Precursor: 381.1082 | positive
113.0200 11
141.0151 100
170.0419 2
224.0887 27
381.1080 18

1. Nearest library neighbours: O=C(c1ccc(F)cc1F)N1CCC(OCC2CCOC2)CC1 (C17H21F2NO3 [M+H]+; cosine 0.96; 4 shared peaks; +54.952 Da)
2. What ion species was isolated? [M+H]+
3. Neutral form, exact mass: 380.1006
4. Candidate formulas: C18H18F2N2O3S (+0.8 ppm), C11H15F3N8O2S (+4.9 ppm), C13H17ClN10S (-9.9 ppm); 162 CHNOPSFCl formulas within 10 ppm
5. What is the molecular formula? C18H18F2N2O3S
6. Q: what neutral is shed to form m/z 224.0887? C6H7NO2S
7. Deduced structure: c1cccc(S(=O)(=O)NC2CCN(C(=O)c3ccc(F)cc3F)CC2)c1
8. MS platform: Bruker timsTOF Pro 2
9. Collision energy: stepped 20/40/60 eV
10. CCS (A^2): 182.1
